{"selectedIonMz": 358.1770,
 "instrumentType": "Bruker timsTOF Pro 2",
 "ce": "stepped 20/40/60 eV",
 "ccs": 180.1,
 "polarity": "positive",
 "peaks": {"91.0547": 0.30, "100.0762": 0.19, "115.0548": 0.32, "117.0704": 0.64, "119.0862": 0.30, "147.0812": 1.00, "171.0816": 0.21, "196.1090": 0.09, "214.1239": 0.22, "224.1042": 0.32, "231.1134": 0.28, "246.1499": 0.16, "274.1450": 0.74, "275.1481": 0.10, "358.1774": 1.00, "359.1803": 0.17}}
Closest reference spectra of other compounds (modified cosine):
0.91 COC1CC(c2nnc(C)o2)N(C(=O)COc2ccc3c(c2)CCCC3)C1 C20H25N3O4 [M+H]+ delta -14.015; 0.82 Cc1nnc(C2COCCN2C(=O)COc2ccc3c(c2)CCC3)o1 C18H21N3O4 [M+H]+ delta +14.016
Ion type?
[M+H]+
Candidate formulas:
C14H26F3N3O2S (-0.2 ppm), C19H23N3O4 (+2.4 ppm), C14H23F4N3O3 (+6.1 ppm); 53 CHNOPSFCl formulas within 10 ppm
So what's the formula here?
C19H23N3O4
Which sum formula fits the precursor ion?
C19H24N3O4+
Predicted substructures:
amide, methoxy, benzene ring, pyrrolidine
Give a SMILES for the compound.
COC1CC(c2nnc(C)o2)N(C(=O)COc2ccc3c(c2)CCC3)C1
